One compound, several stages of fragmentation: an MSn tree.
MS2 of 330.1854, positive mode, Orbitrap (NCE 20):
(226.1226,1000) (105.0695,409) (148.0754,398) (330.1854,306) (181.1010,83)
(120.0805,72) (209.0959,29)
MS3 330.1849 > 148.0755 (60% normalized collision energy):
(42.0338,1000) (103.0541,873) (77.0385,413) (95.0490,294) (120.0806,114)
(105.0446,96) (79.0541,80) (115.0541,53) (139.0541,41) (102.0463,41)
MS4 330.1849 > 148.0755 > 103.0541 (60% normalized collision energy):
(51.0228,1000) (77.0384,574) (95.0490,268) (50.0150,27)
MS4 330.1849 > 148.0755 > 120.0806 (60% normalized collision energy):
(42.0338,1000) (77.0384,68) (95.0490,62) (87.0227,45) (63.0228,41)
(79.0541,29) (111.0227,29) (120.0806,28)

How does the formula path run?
C23H24NO+ -(C14H14)-> C9H10NO+ -(CH3NO)-> C8H7+
C23H24NO+ -(C14H14)-> C9H10NO+ -(CO)-> C8H10N+
1. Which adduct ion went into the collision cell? [M+H]+
2. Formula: C23H23NO
3. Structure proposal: CC(NC(=O)C(C)(c1ccccc1)c1ccccc1)c1ccccc1
